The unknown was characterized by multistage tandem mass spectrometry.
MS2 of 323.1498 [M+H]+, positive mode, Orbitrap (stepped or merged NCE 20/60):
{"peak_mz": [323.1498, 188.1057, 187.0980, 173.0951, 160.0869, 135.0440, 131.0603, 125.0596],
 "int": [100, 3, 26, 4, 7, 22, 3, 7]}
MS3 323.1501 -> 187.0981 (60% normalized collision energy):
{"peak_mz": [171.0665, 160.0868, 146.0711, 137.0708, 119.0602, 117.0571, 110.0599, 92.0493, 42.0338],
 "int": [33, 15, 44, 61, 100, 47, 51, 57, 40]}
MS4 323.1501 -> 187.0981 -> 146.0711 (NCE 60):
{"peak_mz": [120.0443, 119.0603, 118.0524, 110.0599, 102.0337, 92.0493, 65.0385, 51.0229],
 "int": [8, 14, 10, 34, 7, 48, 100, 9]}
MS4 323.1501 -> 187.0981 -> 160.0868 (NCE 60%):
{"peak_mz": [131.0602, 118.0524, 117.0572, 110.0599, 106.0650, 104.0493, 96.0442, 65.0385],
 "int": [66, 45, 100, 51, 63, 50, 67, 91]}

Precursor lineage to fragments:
C18H19N4O2+ -(C8H8O2)-> C10H11N4+ -(C2H3N)-> C8H8N3+
C18H19N4O2+ -(C8H8O2)-> C10H11N4+ -(CHN)-> C9H10N3+
{"formula": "C18H18N4O2", "smiles": "COc1cccc(C(=O)NCc2ccnc(-c3cnn(C)c3)c2)c1"}
